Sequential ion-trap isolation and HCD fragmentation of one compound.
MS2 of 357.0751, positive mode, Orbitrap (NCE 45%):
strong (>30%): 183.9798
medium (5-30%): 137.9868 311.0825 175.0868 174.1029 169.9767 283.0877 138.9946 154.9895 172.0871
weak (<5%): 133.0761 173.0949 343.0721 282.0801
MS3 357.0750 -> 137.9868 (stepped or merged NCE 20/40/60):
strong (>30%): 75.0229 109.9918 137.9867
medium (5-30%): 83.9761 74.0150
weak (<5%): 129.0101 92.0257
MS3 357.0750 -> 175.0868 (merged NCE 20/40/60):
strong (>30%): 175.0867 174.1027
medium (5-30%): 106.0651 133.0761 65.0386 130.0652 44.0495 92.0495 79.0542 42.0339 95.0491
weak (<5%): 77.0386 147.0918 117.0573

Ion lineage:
C17H14ClN4O3+ -(C10H11N4O2)-> C7H3ClO+
ADDUCT: [M+H]+
FORMULA: C17H13ClN4O3
SMILES: Cc1cc(NC(=O)c2cc([N+](=O)[O-])ccc2Cl)n(-c2ccccc2)n1
